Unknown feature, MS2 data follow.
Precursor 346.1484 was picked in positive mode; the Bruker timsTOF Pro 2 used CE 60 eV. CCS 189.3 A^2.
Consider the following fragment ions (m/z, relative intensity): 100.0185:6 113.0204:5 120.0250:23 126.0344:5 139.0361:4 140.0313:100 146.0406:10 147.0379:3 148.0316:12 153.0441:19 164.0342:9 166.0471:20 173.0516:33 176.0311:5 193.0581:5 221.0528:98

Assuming [M+H]+, what neutral mass results? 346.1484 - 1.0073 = 345.1411 Da.
Searched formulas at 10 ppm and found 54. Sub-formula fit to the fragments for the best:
C16H24FNO4S +0.3 ppm, 85%
C9H24FN7O2S2 -1.7 ppm, 75%
C17H17F2N5O +2.9 ppm, 91%
C10H25FN5O3PS +3.3 ppm, 77%
C11H19N7O6 +4.2 ppm, 68%
Assigning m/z 113.0204 as C6H3F2+ works for C17H17F2N5O; the same peak has no subformula in C16H24FNO4S.
Consensus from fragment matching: C17H17F2N5O (+2.9 ppm error, RDBE 11).
Product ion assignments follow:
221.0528 C11H7F2N2O+, loss of C6H11N3
193.0581 C10H7F2N2+, loss of C7H11N3O
176.0311 C10H4F2N+, loss of C7H14N4O
153.0441 C10H5N2+, loss of C7H13F2N3O
113.0204 C6H3F2+, loss of C11H15N5O
Annotated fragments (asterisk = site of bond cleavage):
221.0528 *C(=O)c1nn(-c2c(F)cccc2F)cc1C
193.0581 *c1nn(-c2c(F)cccc2F)cc1C
113.0204 *c1c(F)cccc1F
With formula C17H17F2N5O, the structure that explains the spectrum is Fc1cccc(F)c1-n1cc(C)c(C(=O)Nc2cnn(C(C)C)c2)n1.
